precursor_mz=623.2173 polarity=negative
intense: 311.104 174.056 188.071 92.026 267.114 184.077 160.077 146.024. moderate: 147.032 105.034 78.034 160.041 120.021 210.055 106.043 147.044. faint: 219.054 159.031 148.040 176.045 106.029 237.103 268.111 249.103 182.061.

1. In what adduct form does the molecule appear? [2M-H]-
2. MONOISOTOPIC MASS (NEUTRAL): 312.1110
3. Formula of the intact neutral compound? C17H16N2O4
4. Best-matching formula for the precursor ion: C34H31N4O8-
5. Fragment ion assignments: 311.104 C17H15N2O4-; 188.071 C11H10NO2-; 174.056 C10H8NO2-
6. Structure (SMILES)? O=C(NC1(C(=O)O)CC1)c1cccc(OCc2cccnc2)c1
7. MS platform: Bruker timsTOF Pro 2
8. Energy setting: 60 eV
9. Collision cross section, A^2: 239.6
